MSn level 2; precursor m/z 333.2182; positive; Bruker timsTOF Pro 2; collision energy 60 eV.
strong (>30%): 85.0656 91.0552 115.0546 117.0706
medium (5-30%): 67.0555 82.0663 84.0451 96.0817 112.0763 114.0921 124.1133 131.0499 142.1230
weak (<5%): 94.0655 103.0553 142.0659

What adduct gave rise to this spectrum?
[M+H]+
Formula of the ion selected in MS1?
C19H29N2O3+
Looking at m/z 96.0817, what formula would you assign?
C6H10N+
Informative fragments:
91.0552 = benzyl/tropylium
Provide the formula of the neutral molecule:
C19H28N2O3
Can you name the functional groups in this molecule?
methoxy; urea; benzene ring; morpholine
Enter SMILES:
COCC(Cc1ccccc1)NC(=O)N1CC(C)OC2(CCC2)C1
